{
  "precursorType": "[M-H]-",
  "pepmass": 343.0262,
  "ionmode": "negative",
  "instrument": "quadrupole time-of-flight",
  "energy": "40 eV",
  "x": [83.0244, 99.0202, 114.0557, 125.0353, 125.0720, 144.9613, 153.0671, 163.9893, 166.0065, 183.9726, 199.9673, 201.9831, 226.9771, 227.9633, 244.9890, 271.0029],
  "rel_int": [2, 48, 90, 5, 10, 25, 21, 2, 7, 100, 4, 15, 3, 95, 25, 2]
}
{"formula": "C14H14Cl2N2O4", "smiles": "O=C(CNC(=O)c1ccc(Cl)c(Cl)c1)NC1CC(C(=O)O)C1", "name": "(1s,3s)-3-{2-[(3,4-dichlorophenyl)formamido]acetamido}cyclobutane-1-carboxylic acid"}
